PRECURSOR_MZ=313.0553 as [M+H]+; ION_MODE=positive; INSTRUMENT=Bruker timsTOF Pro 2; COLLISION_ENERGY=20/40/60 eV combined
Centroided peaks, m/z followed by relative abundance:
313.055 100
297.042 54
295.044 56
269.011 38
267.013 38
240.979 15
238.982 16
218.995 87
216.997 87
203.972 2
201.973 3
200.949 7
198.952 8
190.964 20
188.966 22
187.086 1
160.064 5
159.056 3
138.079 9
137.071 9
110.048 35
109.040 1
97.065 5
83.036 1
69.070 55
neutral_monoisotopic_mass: 312.0473. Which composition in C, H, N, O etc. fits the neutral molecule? C13H17BrN2O2. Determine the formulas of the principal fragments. 295.044 C13H16BrN2O+; 216.997 C7H10BrN2O+; 69.070 C5H9+. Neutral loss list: H2O (water) to 295.044. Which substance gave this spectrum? N-(5-bromo-1-ethyl-4-oxo-1,4-dihydropyridin-3-yl)-1-methylcyclobutane-1-carboxamide. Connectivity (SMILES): CCn1cc(Br)c(=O)c(NC(=O)C2(C)CCC2)c1.
